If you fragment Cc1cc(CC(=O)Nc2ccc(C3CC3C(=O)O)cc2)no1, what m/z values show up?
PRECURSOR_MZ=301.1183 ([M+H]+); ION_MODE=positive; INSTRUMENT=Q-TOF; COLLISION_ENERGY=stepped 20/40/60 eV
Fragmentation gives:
93.0578 19
96.0449 70
115.0546 42
117.0580 17
124.0397 88
132.0810 49
142.0653 21
160.0759 100
178.0863 83
283.1078 80
301.1184 22
Collision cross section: 179.2
